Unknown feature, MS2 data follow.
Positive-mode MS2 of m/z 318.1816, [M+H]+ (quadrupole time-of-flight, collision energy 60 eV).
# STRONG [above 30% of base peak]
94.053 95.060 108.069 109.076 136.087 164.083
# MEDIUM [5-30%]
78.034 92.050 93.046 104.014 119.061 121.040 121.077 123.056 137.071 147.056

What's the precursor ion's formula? C17H24N3O3+. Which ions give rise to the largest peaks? 164.083 C8H10N3O+, 136.087 C7H10N3+, 108.069 C6H8N2+, 95.060 C5H7N2+, 94.053 C5H6N2+. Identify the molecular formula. C17H23N3O3. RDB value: 8. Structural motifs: amide, pyridine, morpholine. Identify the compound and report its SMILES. CC(C)C(=O)Nc1cc(C(=O)N2CCOCC2C2CC2)ccn1. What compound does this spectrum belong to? N-[4-(3-cyclopropylmorpholine-4-carbonyl)pyridin-2-yl]-2-methylpropanamide.
